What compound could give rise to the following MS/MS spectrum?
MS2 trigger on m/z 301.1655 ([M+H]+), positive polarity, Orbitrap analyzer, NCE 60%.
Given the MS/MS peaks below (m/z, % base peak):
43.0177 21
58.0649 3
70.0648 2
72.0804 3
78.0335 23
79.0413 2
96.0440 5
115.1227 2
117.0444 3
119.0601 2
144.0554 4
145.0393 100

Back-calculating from [M+H]+, 301.1655 - 1.0073 yields a neutral mass of 300.1582 Da.
Tolerance 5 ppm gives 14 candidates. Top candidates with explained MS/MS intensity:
C16H20N4O2 -1.3 ppm, 100%
C11H21ClN8 +1.5 ppm, 22%
C11H20F4N4O +3.0 ppm, 19%
C9H20N10S -3.6 ppm, 23%
C9H17FN10O +3.8 ppm, 39%
Formula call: C16H20N4O2 | -1.3 ppm | RDBE 9
Assign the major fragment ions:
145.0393 C8H5N2O+, loss of C8H16N2O
144.0554 C8H6N3+, loss of C8H15NO2
96.0440 C5H6NO+, loss of C11H15N3O
78.0335 C5H4N+, loss of C11H17N3O2
These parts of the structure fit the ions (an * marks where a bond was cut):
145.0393 *c1onc(-c2cccnc2)c1*
78.0335 *c1cccnc1
ID: c1(C)onc(-c2cccnc2)c1C(=O)N1CCCN(C)CC1  FORMULA: C16H20N4O2
